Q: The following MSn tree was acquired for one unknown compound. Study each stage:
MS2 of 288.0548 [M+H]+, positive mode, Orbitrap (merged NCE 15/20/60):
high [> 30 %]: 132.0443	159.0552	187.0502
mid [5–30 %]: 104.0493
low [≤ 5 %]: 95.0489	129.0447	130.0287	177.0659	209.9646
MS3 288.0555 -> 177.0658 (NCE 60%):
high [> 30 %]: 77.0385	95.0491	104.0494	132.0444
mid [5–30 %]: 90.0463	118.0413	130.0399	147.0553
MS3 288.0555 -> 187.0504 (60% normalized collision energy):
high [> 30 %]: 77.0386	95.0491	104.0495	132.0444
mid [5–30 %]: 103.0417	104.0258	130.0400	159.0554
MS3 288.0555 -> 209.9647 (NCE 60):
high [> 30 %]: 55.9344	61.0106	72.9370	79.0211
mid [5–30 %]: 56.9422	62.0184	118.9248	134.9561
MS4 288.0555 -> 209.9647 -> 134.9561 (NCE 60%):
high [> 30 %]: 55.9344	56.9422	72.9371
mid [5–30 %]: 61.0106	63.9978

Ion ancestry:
C12H10N5O2S+ -(C2H3N3S)-> C10H7N2O2+
FORMULA: C12H9N5O2S
SMILES: O=C(Cn1ncc2ccccc2c1=O)Nc1nncs1
NAME: 2-(1-oxophthalazin-2(1H)-yl)-N-(1,3,4-thiadiazol-2-yl)acetamide
